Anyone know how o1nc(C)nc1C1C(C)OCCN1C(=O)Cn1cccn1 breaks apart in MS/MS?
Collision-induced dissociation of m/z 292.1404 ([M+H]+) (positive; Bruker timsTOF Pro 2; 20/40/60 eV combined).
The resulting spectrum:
over 30%:
81.0457 / 208.1086 / 292.1409
5 to 30%:
98.0609 / 99.0684 / 100.0764 / 109.0403 / 112.0763 / 184.1082 / 194.0931 / 196.1085 / 224.1040
